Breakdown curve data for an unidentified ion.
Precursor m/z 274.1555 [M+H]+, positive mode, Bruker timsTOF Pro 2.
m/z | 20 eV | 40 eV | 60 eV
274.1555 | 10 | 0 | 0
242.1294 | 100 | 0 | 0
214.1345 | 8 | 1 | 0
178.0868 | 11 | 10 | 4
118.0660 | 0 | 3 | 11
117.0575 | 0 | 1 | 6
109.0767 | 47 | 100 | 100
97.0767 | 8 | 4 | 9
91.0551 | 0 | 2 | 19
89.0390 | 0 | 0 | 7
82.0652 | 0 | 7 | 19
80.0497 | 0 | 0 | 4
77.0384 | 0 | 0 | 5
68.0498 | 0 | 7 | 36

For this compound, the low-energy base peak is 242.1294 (C14H16N3O+) and the high-energy base peak is 109.0767 (C6H9N2+).
Composition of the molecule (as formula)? C15H19N3O2
Assigned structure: COC(=O)c1cc(NCc2cn(C)nc2C)ccc1C
Name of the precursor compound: methyl 5-{[(1,3-dimethyl-1H-pyrazol-4-yl)methyl]amino}-2-methylbenzoate
